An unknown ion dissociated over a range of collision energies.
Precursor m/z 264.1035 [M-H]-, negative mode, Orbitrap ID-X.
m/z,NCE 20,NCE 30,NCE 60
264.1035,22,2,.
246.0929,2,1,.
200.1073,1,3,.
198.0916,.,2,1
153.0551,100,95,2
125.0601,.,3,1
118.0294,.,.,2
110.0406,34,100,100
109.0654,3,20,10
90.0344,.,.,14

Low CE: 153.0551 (C8H9O3-) most intense. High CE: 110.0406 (C6H5FN-) most intense.
1. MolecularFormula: C14H16FNO3
2. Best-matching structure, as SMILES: O=C(O)C1CCCCC1C(=O)Nc1ccccc1F
